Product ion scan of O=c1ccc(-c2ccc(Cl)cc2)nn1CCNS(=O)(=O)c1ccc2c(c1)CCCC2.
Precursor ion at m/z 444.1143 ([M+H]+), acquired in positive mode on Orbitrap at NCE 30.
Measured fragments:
INTENSE [above 30% of base peak]: 232.064 [C12H11ClN3+]	233.048 [C12H10ClN2O+]
MODERATE [5-30%]: 159.092 [C10H11N2+]	179.052 [C10H11OS+]	444.114 [C22H23ClN3O3S+]
FAINT [below 5%]: 149.096	195.047 [C10H11O2S+]	238.090 [C12H16NO2S+]	247.051	312.020 [C12H11ClN3O3S+]
